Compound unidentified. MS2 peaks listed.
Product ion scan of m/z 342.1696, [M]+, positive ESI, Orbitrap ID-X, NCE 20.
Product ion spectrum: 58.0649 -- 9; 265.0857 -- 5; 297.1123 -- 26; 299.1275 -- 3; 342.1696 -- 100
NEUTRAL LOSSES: C2H7N (dimethylamine or ethylamine) to 297.1123
DIAGNOSTIC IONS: 58.0649 = dimethyliminium
FORMULA: C20H24NO4+
GROUPS: phenol; methoxy; quaternary ammonium; benzene ring
NAME: Magnoflorine
SMILES: COc1ccc2c(c1O)-c1c(O)c(OC)cc3c1C(C2)[N+](C)(C)CC3
